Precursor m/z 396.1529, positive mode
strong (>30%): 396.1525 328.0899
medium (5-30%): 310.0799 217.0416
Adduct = [M+H]+
Candidate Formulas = C22H19F2N3O2 (+2.8 ppm), C11H27FN3O9P (-3.2 ppm), C17H25F3NO4P (-4.3 ppm), C16H24ClF2N3O4 (+8.3 ppm); 129 CHNOPSFCl formulas within 10 ppm
Formula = C22H19F2N3O2
Precursor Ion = C22H20F2N3O2+
Fragments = 328.0899 C17H12F2N3O2+, 310.0799 C17H10F2N3O+, 217.0416 C11H6FN2O2+
Rdbe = 14
Smiles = O=C(c1nn(-c2ccc(F)cc2)ccc1=O)N(c1ccc(F)cc1)C1CCCC1
Instrument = Bruker timsTOF Pro 2
Collision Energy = 20 eV
Ccs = 186.0
